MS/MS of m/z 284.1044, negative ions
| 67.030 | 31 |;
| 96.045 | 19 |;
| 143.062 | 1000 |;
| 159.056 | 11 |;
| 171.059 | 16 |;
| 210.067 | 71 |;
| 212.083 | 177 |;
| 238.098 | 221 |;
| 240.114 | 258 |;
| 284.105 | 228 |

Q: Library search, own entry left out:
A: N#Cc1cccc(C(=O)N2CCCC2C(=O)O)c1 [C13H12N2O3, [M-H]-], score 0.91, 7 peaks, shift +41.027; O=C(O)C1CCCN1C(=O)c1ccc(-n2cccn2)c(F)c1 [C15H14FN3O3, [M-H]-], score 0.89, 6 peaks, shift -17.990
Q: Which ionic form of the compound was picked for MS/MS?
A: [M-H]-
Q: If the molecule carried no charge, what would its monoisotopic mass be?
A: 285.1113
Q: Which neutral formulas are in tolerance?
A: C15H15N3O3 (+1.2 ppm), C13H20NO4P (-4.6 ppm), C9H17F2N3O5 (-6.8 ppm), C15H18ClF2N (+7.3 ppm), C10H21FNO5P (-8.6 ppm); 30 CHNOPSFCl formulas within 10 ppm
Q: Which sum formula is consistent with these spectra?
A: C15H15N3O3
Q: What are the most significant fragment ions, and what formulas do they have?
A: 240.114 C14H14N3O-; 238.098 C14H12N3O-; 212.083 C12H10N3O-; 210.067 C12H8N3O-; 143.062 C9H7N2-
Q: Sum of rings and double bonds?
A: 10
Q: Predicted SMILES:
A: O=C(O)C1CCCN1C(=O)c1ccc(-n2ccnc2)cc1
Q: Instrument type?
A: Bruker timsTOF Pro 2
Q: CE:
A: 20/40/60 eV combined
Q: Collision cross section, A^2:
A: 172.5
